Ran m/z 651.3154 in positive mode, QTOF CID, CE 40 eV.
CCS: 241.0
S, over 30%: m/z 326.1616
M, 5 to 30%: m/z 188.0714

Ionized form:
[2M+H]+
Composition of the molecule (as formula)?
C17H19N5O2
Annotate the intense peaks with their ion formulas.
326.1616 C17H20N5O2+; 188.0714 C11H10NO2+
What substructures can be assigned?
methoxy, tertiary amine, benzene ring
Elucidated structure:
COc1ccc(-c2cnc(CN3CCn4c(C)nnc4C3)o2)cc1
